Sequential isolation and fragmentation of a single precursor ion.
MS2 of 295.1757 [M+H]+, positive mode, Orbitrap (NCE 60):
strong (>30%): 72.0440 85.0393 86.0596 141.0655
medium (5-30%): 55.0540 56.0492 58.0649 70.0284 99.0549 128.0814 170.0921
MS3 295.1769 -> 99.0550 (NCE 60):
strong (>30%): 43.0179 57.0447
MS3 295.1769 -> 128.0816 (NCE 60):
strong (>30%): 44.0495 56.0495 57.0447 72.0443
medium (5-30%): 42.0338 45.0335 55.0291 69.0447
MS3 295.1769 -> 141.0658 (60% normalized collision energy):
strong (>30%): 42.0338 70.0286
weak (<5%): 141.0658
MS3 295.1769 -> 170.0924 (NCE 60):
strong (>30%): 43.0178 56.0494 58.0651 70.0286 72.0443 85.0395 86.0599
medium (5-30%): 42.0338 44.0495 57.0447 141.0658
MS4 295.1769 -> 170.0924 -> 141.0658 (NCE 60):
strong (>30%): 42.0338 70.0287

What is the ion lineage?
C14H23N4O3+ -(C10H16N2O2)-> C4H7N2O+
C14H23N4O3+ -(C9H13NO2)-> C5H10N3O+
C14H23N4O3+ -(C8H14N2O)-> C6H9N2O2+
C14H23N4O3+ -(C7H11NO)-> C7H12N3O2+ -(CH3N)-> C6H9N2O2+
formula: C14H22N4O3
smiles: Cc1nnc(C2CN(C(=O)NCC3CCCC3)CCO2)o1
